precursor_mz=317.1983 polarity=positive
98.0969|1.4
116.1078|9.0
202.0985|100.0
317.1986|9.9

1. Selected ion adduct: [M+H]+
2. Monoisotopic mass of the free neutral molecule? 316.1899
3. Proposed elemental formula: C17H24N4O2
4. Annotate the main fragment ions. 202.0985 C11H12N3O+, 116.1078 C6H14NO+
5. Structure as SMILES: CC1(O)CCN(C(=O)NCCCc2nc3ccccc3[nH]2)CC1
6. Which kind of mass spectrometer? Bruker timsTOF Pro 2
7. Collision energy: 20 eV
